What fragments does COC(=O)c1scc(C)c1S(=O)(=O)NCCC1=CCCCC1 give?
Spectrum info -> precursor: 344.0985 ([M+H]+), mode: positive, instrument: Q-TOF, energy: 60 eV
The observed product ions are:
below 5%: 170.9578 [C6H3O2S2+]
5-30%: 79.0546 [C6H7+], 81.0707 [C6H9+], 82.0673 [C5H8N+], 84.0035, 96.0037 [C5H4S+], 109.1009 [C8H13+], 123.9975 [C6H4OS+], 155.0169 [C7H7O2S+], 218.9781 [C7H7O4S2+]
above 30% of base peak: 111.9984 [C5H4OS+], 139.9932 [C6H4O2S+]
